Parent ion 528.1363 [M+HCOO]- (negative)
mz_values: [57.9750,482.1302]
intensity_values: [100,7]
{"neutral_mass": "483.1377", "formula": "C23H22FN5O4S", "name": "1-{5-[(4-FLUOROPHENYL)CARBAMOYL]-1,3,4-THIADIAZOLE-2-CARBONYL}-N-(4-METHOXYPHENYL)PIPERIDINE-4-CARBOXAMIDE", "smiles": "COc1ccc(NC(=O)C2CCN(C(=O)c3nnc(C(=O)Nc4ccc(F)cc4)s3)CC2)cc1", "instrument": "Orbitrap ID-X", "collision_energy": "NCE 20"}
